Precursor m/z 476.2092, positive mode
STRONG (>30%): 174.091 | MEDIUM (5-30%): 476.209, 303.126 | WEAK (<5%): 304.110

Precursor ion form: [M+H]+. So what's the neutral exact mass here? 475.2020. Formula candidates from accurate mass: C26H26FN5O3 (-0.1 ppm), C17H36F2N5O2PS2 (+0.7 ppm), C16H32F3N7O2S2 (+1.7 ppm), C18H33N7O4S2 (-3.4 ppm), C18H30F5N5O2S (-4.4 ppm); 96 CHNOPSFCl formulas within 5 ppm. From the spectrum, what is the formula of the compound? C26H26FN5O3. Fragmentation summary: 303.126 C15H16FN4O2+; 174.091 C11H12NO+. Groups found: amide, lactam, methoxy, benzene ring, indole, pyrazole, aryl fluoride. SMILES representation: COc1ccc2[nH]cc(CCNC(=O)c3cc4n(n3)CCCN(Cc3ccc(F)cc3)C4=O)c2c1. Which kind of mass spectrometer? Orbitrap ID-X. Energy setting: NCE 20%.
